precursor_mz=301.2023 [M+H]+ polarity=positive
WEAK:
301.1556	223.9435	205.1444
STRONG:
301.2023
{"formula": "C17H24N4O", "fragments": "205.1444 C11H17N4+", "smiles": "Cc1cc(N2CC3CN(C(=O)C4CCCC4)CC3C2)ncn1", "instrument": "Orbitrap ID-X", "collision_energy": "NCE 20%"}
